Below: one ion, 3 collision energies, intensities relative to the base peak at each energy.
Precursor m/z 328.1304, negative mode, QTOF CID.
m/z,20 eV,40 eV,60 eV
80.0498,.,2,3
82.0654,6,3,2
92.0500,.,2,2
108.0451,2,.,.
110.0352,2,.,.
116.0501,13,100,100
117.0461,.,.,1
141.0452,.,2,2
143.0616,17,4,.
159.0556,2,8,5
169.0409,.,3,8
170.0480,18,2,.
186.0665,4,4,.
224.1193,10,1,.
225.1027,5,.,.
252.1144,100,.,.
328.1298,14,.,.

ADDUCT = [M-H]-
FRAGMENTS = 252.1144 C15H14N3O-; 224.1193 C14H14N3-; 143.0616 C9H7N2-
FORMULA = C17H19N3O4
SMILES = COCC1(C(=O)O)CCCN1C(=O)c1ccnn1-c1ccccc1
